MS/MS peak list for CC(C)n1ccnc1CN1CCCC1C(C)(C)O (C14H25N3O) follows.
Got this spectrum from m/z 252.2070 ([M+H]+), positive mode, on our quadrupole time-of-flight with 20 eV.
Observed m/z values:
Peak m/z  rel_int
81.0451  6
111.0923  18
112.1129  4
123.0922  87
124.1126  4
142.1234  82
234.1972  49
252.2073  100
